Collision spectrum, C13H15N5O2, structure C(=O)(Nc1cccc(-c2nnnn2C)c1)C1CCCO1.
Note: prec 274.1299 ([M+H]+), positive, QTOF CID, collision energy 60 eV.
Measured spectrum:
m_z: [90.034, 102.034, 105.057, 118.053, 133.076, 142.053, 143.061, 144.032, 145.040, 157.077, 159.056, 203.119]
i: [46, 28, 17, 56, 51, 30, 44, 22, 26, 100, 47, 32]
Ion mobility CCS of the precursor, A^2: 165.1
